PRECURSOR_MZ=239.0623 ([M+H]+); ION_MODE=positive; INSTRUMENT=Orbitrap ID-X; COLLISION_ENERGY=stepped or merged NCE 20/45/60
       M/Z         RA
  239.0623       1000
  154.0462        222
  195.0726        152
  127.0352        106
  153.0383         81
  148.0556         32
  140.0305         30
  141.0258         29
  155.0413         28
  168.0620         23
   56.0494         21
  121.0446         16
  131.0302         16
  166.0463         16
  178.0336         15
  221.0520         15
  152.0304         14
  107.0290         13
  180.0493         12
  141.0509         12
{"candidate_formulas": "C11H8F2N2O2 (-1.5 ppm), C6H9ClF2N6 (+2.1 ppm), C8H15ClN2O2S (+3.1 ppm), C12H12FO2P (-3.7 ppm), C7H15N2O3PS (+3.9 ppm); 9 CHNOPSFCl formulas within 5 ppm", "formula": "C11H8F2N2O2", "groups": "carboxylic acid; benzene ring; pyrazole; aryl fluoride", "smiles": "Cc1c(C(=O)O)cnn1-c1ccc(F)cc1F", "name": "1-(2,4-difluorophenyl)-5-methyl-1H-pyrazole-4-carboxylic acid"}
